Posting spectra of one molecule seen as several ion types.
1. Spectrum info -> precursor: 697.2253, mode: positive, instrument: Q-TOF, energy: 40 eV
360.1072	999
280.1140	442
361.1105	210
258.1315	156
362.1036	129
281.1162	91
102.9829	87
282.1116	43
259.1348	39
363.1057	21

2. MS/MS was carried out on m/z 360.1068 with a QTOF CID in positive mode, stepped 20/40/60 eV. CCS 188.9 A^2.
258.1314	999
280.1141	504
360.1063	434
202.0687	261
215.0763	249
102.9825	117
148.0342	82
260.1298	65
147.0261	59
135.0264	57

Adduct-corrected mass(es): 337.1180 from 697.2253 as [2M+Na]+; 337.1176 from 360.1068 as [M+Na]+.
Q: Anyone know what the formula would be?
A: C17H23NO2S2
Q: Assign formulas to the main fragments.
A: from the [2M+Na]+ precursor, 360.1072 C17H23NNaO2S2+, 280.1140 C16H19NNaS+, 258.1315 C16H20NS+, 102.9829 CH4NaO2S+
Q: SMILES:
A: CC(C)Cc1ccc(-c2csc(C(C)(C)S(C)(=O)=O)n2)cc1
